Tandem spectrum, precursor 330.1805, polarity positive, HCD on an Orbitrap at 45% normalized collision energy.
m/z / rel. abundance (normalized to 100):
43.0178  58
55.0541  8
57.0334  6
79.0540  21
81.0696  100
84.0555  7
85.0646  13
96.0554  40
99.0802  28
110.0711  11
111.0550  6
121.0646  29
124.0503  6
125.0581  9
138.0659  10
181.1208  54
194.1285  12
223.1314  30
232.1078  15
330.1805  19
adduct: [M+H]+
formula: C18H23N3O3
groups: amide, benzene ring, pyrazole
smiles: Cc1ccccc1OCC(=O)Nc1cnn(CC2CCCCO2)c1
